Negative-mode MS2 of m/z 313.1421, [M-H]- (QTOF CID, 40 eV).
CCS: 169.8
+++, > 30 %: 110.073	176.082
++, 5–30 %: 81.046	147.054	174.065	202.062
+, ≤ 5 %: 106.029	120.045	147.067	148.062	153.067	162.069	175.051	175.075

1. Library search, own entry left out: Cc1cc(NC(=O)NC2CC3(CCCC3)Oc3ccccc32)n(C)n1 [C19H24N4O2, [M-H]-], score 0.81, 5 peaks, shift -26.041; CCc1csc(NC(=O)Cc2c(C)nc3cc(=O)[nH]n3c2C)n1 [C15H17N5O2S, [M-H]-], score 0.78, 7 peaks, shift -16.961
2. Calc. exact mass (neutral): 314.1491
3. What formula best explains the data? C15H18N6O2
4. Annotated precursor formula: C15H17N6O2-
5. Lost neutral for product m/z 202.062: C5H9N3
6. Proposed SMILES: O=c1cc2nc(C)c(CC(=O)NCCc3ncc[nH]3)c(C)n2[nH]1
